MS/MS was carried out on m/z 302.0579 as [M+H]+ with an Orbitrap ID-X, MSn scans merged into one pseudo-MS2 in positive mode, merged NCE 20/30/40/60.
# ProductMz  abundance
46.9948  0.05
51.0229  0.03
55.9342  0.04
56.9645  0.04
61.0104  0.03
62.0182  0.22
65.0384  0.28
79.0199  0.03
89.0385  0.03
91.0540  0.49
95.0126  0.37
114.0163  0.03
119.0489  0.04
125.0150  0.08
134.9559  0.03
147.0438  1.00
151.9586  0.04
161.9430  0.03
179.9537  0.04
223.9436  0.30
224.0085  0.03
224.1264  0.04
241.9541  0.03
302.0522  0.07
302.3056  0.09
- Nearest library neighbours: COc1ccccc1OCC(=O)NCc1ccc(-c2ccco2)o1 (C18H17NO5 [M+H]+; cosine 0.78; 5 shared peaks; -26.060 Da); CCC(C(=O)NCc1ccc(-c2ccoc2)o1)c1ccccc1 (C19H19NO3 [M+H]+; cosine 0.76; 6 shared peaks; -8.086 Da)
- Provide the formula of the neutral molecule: C16H12ClNO3
- Give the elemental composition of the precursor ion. C16H13ClNO3+
- Equivalents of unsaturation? 11
- Top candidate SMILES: C(=O)(NCc1ccc(-c2ccco2)o1)c1ccccc1Cl
